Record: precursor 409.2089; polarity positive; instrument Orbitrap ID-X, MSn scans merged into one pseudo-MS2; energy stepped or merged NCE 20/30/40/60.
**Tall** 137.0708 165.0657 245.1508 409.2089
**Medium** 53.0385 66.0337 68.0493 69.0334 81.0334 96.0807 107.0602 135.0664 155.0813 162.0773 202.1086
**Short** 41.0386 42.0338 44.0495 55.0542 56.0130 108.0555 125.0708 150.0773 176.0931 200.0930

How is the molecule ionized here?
[M+H]+
What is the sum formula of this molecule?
C20H24N8O2
Translate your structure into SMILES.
Cc1ncn(CC(=O)N2CC3CN(c4ncnc5c4ncn5C)CC3C2)c(=O)c1C
